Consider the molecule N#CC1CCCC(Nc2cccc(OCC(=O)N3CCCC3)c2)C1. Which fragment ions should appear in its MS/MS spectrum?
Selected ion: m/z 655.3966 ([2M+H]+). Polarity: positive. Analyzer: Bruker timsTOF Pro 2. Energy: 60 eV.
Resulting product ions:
{"mz_array": [72.081, 84.081, 112.076, 122.060, 148.076, 150.055, 199.124, 221.129, 229.134, 240.101, 257.129, 282.196, 328.203], "intensity_array": [23, 14, 18, 17, 4, 30, 6, 82, 48, 2, 47, 4, 100], "label": ["C4H10N+", "C5H10N+", "C6H10NO+", "C7H8NO+", "C9H10NO+", "C8H8NO2+", "C13H15N2+", "C12H17N2O2+", "C14H17N2O+", "C15H14NO2+", "C15H17N2O2+", "C18H24N3+", "C19H26N3O2+"]}
CCS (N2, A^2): 256.9
